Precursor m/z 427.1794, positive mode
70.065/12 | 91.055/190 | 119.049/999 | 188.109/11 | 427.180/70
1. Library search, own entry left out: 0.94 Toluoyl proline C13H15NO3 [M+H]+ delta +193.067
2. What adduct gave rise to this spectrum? [M+H]+
3. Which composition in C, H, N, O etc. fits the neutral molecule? C24H27ClN2O3
4. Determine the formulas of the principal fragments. 119.049 C8H7O+; 91.055 C7H7+
5. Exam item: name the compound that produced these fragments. methyl (3S,4R)-4-(4-chlorophenyl)-1-{3-[(pyrrolidin-1-yl)methyl]benzoyl}pyrrolidine-3-carboxylate
6. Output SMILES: COC(=O)C1CN(C(=O)c2cccc(CN3CCCC3)c2)CC1c1ccc(Cl)cc1
7. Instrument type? Bruker timsTOF Pro 2
8. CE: 40 eV
9. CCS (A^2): 204.5
